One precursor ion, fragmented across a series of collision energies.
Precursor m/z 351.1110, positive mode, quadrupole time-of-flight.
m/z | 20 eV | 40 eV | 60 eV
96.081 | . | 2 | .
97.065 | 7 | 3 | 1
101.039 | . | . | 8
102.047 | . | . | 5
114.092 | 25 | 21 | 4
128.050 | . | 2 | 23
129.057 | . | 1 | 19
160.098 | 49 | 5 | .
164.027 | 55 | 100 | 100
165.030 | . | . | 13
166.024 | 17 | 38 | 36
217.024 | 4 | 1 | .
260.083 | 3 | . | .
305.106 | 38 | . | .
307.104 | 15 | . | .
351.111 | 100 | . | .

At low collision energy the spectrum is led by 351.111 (C17H20ClN2O4+); at high energy, 164.027 (C9H7ClN+) takes over.
ADDUCT: [M+H]+
FRAGMENTS: 305.106 C16H18ClN2O2+; 164.027 C9H7ClN+; 160.098 C7H14NO3+; 129.057 C9H7N+; 128.050 C9H6N+; 114.092 C6H12NO+
FORMULA: C17H19ClN2O4
NAME: 2-[2-(5-chloro-1H-indol-3-yl)acetamido]-2-(oxan-3-yl)acetic acid
SMILES: O=C(Cc1c[nH]c2ccc(Cl)cc12)NC(C(=O)O)C1CCCOC1
